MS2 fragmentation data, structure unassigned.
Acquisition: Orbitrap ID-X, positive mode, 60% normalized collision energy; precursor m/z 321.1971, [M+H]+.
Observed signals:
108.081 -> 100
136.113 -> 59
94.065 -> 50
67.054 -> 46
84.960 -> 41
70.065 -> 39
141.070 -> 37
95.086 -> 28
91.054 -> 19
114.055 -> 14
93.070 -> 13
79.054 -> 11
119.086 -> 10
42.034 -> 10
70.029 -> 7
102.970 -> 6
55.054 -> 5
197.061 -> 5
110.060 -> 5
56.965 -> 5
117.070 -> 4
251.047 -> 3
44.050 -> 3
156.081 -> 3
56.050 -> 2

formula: C21H24N2O
smiles: CC(=NNC(=O)Cc1cccc2ccccc12)C1CC2CCC1C2
